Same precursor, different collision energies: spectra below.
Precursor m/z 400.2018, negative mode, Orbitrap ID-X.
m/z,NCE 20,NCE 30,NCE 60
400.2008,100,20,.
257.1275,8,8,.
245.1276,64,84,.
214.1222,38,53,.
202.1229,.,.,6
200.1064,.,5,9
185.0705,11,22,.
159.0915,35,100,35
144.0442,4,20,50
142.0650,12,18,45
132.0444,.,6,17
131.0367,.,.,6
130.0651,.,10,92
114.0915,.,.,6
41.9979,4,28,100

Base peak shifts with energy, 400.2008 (C25H26N3O2-) first, then 41.9979 (CNO-) at the top of the ramp.
- What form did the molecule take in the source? [M-H]-
- Assigned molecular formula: C25H27N3O2
- Report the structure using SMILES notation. CC(C)CC(C(=O)N1CCc2[nH]c3ccccc3c2C1)N1Cc2ccccc2C1=O
